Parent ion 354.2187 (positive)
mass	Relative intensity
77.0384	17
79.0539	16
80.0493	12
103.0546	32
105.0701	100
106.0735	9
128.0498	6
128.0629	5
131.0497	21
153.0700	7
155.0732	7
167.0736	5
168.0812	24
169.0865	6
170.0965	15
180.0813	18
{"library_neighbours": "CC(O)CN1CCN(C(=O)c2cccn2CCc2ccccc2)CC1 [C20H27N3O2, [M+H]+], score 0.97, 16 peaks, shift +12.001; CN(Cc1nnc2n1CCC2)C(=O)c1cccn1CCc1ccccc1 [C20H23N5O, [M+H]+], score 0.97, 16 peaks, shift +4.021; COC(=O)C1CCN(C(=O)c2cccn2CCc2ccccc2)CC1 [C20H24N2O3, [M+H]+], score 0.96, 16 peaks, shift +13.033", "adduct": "[M+H]+", "candidate_formulas": "C16H30F3N3S (+0.5 ppm), C21H27N3O2 (+3.1 ppm), C18H28F5N (-7.8 ppm); 30 CHNOPSFCl formulas within 10 ppm", "formula": "C21H27N3O2", "name": "N-({1-[1-(2-phenylethyl)-1H-pyrrole-2-carbonyl]piperidin-4-yl}methyl)acetamide", "smiles": "O=C(c1cccn1CCc1ccccc1)N1CCC(CNC(C)=O)CC1", "instrument": "Bruker timsTOF Pro 2", "collision_energy": "60 eV", "ccs": "182.7"}
